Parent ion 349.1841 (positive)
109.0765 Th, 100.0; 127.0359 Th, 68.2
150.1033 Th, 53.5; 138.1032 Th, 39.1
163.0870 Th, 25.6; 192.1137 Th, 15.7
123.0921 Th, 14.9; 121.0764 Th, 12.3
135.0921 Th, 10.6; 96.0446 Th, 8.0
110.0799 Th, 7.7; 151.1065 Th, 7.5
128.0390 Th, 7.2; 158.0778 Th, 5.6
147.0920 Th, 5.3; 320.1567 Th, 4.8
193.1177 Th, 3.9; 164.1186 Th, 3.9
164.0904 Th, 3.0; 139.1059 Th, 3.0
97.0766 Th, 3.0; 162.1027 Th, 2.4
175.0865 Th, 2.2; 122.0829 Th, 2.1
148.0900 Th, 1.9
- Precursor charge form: [M+H]+
- Formula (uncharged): C18H22F2N4O
- Which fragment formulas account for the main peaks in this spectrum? 163.0870 C9H11N2O+; 127.0359 C7H5F2+; 109.0765 C6H9N2+
- Functional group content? amide; secondary amine; benzene ring; pyrrolidine; pyrazole; aryl fluoride
- Give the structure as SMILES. Cc1c(C2CNCC2C(=O)N(C)Cc2ccc(F)cc2F)cnn1C
- Which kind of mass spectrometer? Bruker timsTOF Pro 2
- Which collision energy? 40 eV
- CCS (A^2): 181.0
